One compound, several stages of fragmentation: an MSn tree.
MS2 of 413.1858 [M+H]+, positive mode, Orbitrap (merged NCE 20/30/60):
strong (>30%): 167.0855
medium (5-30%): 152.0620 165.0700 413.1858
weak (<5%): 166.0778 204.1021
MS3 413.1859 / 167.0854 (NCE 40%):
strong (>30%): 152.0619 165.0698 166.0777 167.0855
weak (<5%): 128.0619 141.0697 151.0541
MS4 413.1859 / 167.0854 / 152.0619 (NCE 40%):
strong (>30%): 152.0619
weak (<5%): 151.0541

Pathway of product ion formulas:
C26H25N2O3+, minus C13H14N2O3 gives C13H11+, minus CH3 gives C12H8+
FORMULA: C26H24N2O3
SMILES: O=C1OC2(CCN(C(=O)NC(c3ccccc3)c3ccccc3)CC2)c2ccccc21
